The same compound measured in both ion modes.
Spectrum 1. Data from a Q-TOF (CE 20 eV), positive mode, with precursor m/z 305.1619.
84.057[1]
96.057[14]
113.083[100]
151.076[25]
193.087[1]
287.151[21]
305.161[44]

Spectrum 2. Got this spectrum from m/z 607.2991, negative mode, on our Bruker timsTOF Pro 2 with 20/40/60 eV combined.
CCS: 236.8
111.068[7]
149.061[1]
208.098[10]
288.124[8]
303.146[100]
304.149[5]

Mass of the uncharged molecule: 304.1546 from 305.1619 as [M+H]+; 304.1532 from 607.2991 as [2M-H]-.
1. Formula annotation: C15H20N4O3
2. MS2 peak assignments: from the [2M-H]- precursor, 303.146 C15H19N4O3-, 208.098 C11H14NO3-, 111.068 C4H7N4-
3. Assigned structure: COc1ccc(CCC(=O)NCc2n[nH]c(C)n2)cc1OC
